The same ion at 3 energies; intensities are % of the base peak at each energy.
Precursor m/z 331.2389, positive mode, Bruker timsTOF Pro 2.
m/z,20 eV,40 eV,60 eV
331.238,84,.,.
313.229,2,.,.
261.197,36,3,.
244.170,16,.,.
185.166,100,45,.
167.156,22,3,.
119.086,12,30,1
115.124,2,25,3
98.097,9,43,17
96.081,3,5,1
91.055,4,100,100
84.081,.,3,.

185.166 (C10H21N2O+) is most intense at low collision energy but is overtaken by 91.055 (C7H7+) at high collision energy.
Question: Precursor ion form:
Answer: [M+H]+
Question: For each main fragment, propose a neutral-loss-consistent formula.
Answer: 261.197 C16H25N2O+, 244.170 C16H22NO+, 185.166 C10H21N2O+, 167.156 C10H19N2+, 119.086 C9H11+, 115.124 C6H15N2+, 98.097 C6H12N+, 91.055 C7H7+
Question: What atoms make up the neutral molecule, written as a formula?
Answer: C20H30N2O2
Question: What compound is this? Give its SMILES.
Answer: CCCC(=O)NCC1CCCN(C(=O)C(CC)c2ccccc2)C1
